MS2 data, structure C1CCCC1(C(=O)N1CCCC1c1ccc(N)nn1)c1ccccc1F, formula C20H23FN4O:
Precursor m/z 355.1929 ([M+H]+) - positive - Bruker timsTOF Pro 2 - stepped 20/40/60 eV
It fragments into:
S >30%:
109.0458 [C7H6F+]; 148.0881; 163.0929 [C11H12F+]; 355.1932 [C20H24FN4O+]
M 5-30%:
133.0644 [C9H9O+]; 165.1147
W <5%:
96.0563; 136.0881
CCS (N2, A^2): 181.4
